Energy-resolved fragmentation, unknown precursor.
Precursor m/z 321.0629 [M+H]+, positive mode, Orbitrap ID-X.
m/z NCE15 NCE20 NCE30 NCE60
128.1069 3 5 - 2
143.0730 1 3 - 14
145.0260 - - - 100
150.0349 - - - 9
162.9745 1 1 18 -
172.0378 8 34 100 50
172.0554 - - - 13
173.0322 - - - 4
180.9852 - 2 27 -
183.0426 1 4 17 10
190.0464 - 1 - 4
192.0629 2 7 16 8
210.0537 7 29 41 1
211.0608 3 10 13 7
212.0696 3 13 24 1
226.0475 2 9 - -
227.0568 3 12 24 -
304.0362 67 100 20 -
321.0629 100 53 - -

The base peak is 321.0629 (C11H12F3N4O2S+) when the collision energy is low and 145.0260 (C7H4F3+) when it is high.
FRAGMENTS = 304.0362 C11H9F3N3O2S+, 145.0260 C7H4F3+
FORMULA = C11H11F3N4O2S
SMILES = C(F)(F)(F)c1ccccc1-n1cc(CCS(N)(=O)=O)nn1
